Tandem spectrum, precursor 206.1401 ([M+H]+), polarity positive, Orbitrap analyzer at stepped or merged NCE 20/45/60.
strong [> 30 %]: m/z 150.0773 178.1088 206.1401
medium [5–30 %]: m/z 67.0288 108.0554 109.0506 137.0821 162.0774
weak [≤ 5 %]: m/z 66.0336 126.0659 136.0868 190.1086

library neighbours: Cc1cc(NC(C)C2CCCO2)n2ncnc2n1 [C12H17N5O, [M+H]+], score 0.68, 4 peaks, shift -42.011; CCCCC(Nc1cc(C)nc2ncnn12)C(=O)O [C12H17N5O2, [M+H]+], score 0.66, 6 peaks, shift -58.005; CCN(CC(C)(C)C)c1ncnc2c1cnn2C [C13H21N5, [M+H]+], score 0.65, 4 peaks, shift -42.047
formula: C10H15N5
fragments: 178.1088 C8H12N5+; 162.0774 C7H8N5+; 150.0773 C6H8N5+
groups: pyrimidine
name: trapidil
smiles: CCN(CC)c1cc(C)nc2ncnn12
